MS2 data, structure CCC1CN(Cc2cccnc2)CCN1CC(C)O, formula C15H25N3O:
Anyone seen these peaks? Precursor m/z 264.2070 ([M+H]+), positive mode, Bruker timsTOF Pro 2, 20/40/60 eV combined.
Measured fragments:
# Tall, >30%
264.208, 171.150
# Medium, 5-30%
127.123, 125.108, 112.100, 102.092, 98.084, 94.065, 92.050, 84.081
# Short, <5%
143.118, 99.092, 98.097
Collision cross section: 165.6
